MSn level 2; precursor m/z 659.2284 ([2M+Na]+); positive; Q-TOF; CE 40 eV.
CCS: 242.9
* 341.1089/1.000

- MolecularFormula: C14H17F3N2O3
